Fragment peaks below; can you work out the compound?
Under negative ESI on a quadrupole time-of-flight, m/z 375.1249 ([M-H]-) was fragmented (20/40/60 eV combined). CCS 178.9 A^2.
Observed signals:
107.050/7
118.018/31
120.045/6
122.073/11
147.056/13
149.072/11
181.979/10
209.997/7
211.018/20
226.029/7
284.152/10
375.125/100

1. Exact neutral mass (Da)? 376.1318
2. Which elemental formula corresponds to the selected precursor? C16H19N6O3S-
3. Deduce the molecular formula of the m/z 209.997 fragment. C7H4N3O3S-
4. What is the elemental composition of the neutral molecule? C16H20N6O3S
5. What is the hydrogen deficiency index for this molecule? 10
6. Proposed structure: CCc1noc2ncc(S(=O)(=O)N3CCN(C)C(c4ncc[nH]4)C3)cc12
7. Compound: 4-({3-ethyl-[1,2]oxazolo[5,4-b]pyridin-5-yl}sulfonyl)-2-(1H-imidazol-2-yl)-1-methylpiperazine
